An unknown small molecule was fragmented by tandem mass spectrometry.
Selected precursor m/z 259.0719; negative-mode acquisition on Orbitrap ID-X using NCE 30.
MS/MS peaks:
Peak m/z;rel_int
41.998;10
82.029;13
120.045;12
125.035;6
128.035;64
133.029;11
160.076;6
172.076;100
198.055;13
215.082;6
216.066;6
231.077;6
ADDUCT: [M-H]-
FORMULA: C13H12N2O4
SMILES: O=C1CCC(N2C(=O)c3ccccc3C2O)C(=O)N1
